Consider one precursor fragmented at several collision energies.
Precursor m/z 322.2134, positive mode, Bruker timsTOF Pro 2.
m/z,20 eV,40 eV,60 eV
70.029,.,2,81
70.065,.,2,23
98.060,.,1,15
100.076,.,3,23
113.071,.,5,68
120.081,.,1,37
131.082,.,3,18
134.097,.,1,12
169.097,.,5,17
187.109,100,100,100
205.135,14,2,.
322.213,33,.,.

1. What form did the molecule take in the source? [M+H]+
2. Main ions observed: 205.135 C12H17N2O+, 187.109 C8H15N2O3+, 169.097 C8H13N2O2+, 134.097 C9H12N+, 131.082 C5H11N2O2+, 120.081 C8H10N+, 113.071 C5H9N2O+, 100.076 C5H10NO+
3. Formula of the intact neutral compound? C17H27N3O3
4. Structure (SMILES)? C(O)C1COCCN1C(=O)NCCN(CC)c1ccccc1C
